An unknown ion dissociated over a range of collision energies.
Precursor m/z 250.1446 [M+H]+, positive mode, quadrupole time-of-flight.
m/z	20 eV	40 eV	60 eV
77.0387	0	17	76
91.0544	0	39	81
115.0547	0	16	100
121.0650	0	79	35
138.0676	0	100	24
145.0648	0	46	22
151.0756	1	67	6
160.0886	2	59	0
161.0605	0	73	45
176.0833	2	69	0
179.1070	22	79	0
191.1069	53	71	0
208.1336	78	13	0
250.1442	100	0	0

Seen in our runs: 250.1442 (C14H20NO3+) tops the low-energy scan, 115.0547 (C9H7+) tops the high-energy scan.
Question: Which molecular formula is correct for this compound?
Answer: C14H19NO3
Question: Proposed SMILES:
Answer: COc1cc(OC)cc(C2CCN(C(C)=O)C2)c1
